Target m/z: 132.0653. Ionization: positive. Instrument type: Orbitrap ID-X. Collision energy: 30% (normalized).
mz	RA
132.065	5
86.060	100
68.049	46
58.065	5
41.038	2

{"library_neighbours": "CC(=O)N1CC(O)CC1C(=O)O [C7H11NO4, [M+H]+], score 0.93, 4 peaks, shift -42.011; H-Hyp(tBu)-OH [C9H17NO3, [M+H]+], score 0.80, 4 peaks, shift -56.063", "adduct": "[M+H]+", "formula": "C5H9NO3", "fragments": "86.060 C4H8NO+; 68.049 C4H6N+; 58.065 C3H8N+", "rdbe": "2", "class": "Carboxylic acids and derivatives / Amino acids, peptides, and analogues", "np_class": "Amino acids and Peptides > Small peptides > Aminoacids", "smiles": "O=C(O)C1CC(O)CN1", "name": "L-Hydroxyproline"}
